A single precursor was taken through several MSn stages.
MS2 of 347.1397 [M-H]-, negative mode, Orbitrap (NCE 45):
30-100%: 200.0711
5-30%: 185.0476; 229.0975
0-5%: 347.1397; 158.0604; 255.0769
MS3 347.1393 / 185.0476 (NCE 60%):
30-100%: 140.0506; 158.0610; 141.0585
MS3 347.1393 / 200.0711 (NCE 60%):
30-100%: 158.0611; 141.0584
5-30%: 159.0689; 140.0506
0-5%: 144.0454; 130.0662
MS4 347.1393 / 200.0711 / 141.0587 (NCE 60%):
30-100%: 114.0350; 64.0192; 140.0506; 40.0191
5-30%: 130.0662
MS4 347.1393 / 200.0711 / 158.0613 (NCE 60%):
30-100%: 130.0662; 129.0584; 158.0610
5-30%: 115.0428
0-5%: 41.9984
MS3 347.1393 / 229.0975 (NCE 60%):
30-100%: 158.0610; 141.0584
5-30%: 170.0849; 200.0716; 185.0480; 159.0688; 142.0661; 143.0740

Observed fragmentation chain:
C21H19N2O3-, minus C10H12NO gives C11H7NO2-
C21H19N2O3-, minus C9H9NO gives C12H10NO2-, minus C2H3O2 gives C10H7N-
C21H19N2O3-, minus C9H9NO gives C12H10NO2-, minus C2H2O gives C10H8NO-
C21H19N2O3-, minus C8H6O gives C13H13N2O2-
1. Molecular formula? C21H20N2O3
2. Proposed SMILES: COC(=O)c1ccc2[nH]c3c(c2c1)CCN(C(=O)Cc1ccccc1)C3
